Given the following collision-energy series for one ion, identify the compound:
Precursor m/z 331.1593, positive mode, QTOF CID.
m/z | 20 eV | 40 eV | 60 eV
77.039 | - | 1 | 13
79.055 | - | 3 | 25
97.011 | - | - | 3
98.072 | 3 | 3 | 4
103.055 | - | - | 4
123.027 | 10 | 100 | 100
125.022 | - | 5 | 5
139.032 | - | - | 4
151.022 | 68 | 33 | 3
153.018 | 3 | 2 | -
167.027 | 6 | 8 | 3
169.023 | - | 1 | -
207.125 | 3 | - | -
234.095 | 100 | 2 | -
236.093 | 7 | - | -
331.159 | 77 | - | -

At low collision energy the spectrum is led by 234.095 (C13H16NOS+); at high energy, 123.027 (C7H7S+) takes over.
Which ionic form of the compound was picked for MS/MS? [M+H]+. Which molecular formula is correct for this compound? C17H22N4OS. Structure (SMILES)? O=C(c1sccc1C1CC1)N1CCCC(n2nc(C)nc2C)C1.
